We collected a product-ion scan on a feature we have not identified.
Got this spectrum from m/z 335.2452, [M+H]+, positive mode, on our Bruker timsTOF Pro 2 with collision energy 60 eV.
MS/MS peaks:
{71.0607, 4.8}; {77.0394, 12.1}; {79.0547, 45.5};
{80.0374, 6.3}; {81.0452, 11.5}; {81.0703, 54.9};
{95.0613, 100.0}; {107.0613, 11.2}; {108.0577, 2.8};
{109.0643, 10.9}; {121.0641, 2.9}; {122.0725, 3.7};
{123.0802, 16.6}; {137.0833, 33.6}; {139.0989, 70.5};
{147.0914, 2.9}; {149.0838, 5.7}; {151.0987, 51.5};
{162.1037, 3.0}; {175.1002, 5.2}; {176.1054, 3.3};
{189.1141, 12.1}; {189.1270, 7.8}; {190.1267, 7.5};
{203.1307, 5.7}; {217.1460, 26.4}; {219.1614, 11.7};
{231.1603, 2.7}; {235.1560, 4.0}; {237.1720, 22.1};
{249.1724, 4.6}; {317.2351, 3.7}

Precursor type [M+H]+; M(neutral) = 335.2452 - 1.0073 = 334.2379 Da.
12 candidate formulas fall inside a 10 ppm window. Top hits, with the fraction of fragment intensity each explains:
C11H30N10S +1.1 ppm, 58%
C16H35N2O3P -1.8 ppm, 57%
C18H30N4O2 +3.1 ppm, 99%
C13H28F2N8 -7.7 ppm, 60%
C11H27FN10O +7.7 ppm, 76%
Selected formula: C18H30N4O2 (error +3.1 ppm, RDBE 6).
Taking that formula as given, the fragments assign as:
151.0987 C7H11N4+, loss of C11H20O2
139.0989 C6H11N4+, loss of C12H20O2
137.0833 C6H9N4+, loss of C12H22O2
81.0703 C6H9+, loss of C12H22N4O2
79.0547 C6H7+, loss of C12H24N4O2
Annotation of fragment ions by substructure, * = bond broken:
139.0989 *N(C)c1cc(N(*)C)ncn1
137.0833 *N(C)c1cc(N(*)C)ncn1
Formula C18H30N4O2 - structure CN(CC1(O)CCCC1)c1cc(N(C)CC2(O)CCCC2)ncn1.
